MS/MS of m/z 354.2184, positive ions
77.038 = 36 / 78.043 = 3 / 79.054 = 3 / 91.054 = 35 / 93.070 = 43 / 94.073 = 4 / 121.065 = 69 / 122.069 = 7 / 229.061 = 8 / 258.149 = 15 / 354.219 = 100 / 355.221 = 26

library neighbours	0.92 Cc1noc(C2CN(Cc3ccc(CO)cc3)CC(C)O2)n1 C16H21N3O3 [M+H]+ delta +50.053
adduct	[M+H]+
formula	C21H27N3O2
fragments	121.065 C8H9O+, 93.070 C7H9+, 77.038 C6H5+
smiles	OCc1ccc(CN2CC3CCCC3(c3nc(CC4CC4)no3)C2)cc1
instrument	Bruker timsTOF Pro 2
collision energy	20/40/60 eV combined
ccs	189.1
